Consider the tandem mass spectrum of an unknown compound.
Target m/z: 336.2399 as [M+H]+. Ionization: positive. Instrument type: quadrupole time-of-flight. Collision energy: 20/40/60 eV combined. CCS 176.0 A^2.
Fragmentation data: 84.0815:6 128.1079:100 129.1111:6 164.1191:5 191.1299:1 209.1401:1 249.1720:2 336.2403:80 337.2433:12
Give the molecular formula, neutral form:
C17H29N5O2
Identify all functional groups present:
amide, tertiary amine, aniline nitrogen, piperidine, morpholine, pyrazole
Output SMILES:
Cn1nccc1N1CCCC(NC(=O)C(C)(C)N2CCOCC2)C1
